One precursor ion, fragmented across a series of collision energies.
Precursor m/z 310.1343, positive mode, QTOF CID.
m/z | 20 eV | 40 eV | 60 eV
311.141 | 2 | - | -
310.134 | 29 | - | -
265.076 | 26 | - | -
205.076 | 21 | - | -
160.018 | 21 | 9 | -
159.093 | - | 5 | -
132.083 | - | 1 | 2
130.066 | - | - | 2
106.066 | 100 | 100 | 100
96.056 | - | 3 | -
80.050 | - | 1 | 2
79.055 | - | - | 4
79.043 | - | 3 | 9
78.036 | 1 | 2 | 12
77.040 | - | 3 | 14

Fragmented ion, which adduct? [M+H]+. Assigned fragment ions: 265.076 C11H13N4O2S+, 205.076 C6H13N4O2S+, 106.066 C7H8N+, 78.036 C2H8NS+, 77.040 C6H5+. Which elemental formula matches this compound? C13H19N5O2S. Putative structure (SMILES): c1(C(C)n2cc(CCS(=O)(=O)N(C)C)nn2)cccnc1.
